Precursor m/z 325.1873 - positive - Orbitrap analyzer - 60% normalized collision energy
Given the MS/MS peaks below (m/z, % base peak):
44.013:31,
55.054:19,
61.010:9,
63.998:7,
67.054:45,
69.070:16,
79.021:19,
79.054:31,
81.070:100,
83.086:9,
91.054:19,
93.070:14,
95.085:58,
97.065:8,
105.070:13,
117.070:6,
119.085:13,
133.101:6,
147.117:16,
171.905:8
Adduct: [M+H]+
Formula: C15H24N4O4
Smiles: NC(=O)c1noc(C(CCCC2CCCCC2)CC(=O)NO)n1
